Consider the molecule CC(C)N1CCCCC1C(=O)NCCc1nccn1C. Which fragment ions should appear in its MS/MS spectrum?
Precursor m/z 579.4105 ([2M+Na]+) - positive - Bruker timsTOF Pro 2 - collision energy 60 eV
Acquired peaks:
m/z;RA (%)
301.199;100
126.129;12
177.076;11
176.077;5
CCS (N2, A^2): 241.8
